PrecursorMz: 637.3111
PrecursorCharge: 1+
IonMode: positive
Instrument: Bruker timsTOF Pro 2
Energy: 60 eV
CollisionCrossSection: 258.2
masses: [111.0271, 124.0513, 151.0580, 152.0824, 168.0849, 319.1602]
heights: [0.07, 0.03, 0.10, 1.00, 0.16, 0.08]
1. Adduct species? [2M+H]+
2. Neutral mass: 318.1514
3. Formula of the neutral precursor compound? C16H22N4OS
4. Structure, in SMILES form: CCc1nn(C)cc1NC(=O)N1CCc2sccc2C1CC
